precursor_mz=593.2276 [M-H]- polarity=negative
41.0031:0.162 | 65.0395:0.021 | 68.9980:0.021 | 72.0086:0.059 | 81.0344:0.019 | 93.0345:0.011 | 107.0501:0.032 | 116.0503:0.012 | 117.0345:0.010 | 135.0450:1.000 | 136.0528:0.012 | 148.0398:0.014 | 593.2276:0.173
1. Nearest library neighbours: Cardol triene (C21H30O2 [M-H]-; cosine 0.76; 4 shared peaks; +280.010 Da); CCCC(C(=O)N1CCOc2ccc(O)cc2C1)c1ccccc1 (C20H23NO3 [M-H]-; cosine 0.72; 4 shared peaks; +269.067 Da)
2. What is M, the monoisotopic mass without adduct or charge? 594.2366
3. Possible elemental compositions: C22H37Cl2FN10O4 (-1.9 ppm), C35H34N2O7 (-2.9 ppm), C30H40ClFN2O5S (+3.1 ppm), C32H31FN8OS (+3.9 ppm); 318 CHNOPSFCl formulas within 5 ppm
4. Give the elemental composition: C35H34N2O7
5. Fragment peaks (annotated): 135.0450 C8H7O2-, 107.0501 C7H7O-, 72.0086 C2H2NO2-, 41.0031 C2HO-
6. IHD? 20
7. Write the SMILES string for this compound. Cc1cc(CNC(CO)C(=O)O)c(OCc2cccc(C#N)c2)cc1OCc1cccc(-c2ccc3c(c2)OCCO3)c1C
8. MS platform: Orbitrap ID-X, MSn scans merged into one pseudo-MS2
9. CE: merged NCE 20/30/40/60
